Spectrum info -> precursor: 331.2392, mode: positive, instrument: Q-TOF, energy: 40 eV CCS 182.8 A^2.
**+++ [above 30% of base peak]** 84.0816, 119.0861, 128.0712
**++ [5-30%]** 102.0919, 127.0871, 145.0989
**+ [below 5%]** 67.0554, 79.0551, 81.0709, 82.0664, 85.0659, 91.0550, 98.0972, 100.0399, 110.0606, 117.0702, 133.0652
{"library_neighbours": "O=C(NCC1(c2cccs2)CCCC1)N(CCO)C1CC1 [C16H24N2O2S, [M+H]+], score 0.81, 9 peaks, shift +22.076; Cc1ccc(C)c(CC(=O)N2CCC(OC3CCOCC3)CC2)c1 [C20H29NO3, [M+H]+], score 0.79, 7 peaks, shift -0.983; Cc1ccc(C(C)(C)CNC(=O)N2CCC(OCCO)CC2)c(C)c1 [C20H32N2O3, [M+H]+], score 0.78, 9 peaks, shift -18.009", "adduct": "[M+H]+", "formula": "C20H30N2O2", "fragments": "145.0989 C6H13N2O2+, 128.0712 C6H10NO2+, 127.0871 C6H11N2O+, 119.0861 C9H11+, 110.0606 C6H8NO+, 102.0919 C5H12NO+, 91.0550 C7H7+, 84.0816 C5H10N+", "smiles": "Cc1ccc(C2(CNC(=O)N3CCC(O)CC3)CCCC2)c(C)c1", "name": "N-{[1-(2,4-dimethylphenyl)cyclopentyl]methyl}-4-hydroxypiperidine-1-carboxamide"}
